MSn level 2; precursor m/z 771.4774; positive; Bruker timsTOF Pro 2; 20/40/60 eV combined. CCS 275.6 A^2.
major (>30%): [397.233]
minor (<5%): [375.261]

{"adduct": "[2M+Na]+", "neutral_mass": "374.2430", "formula": "C19H30N6O2", "fragments": "397.233 C19H30N6NaO2+", "rdbe": "8"}
